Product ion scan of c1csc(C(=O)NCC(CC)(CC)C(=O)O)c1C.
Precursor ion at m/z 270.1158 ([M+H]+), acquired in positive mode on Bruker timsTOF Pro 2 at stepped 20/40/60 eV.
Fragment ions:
97.011	8
125.006	100
224.111	18
252.105	9
Collision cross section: 158.8
